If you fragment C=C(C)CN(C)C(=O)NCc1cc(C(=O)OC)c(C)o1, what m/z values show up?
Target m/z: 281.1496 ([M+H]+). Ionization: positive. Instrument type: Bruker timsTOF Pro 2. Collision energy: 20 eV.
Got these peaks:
84.0816 36
86.0967 75
98.0966 66
99.0561 37
112.0762 263
121.0288 176
129.1025 397
141.1024 427
153.0551 999
281.1500 63
Ion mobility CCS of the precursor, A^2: 230.8
